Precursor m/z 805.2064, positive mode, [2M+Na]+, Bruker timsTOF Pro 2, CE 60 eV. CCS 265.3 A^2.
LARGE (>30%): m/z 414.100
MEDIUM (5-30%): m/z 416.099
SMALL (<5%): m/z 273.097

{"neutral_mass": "391.1090", "formula": "C19H21NO6S"}
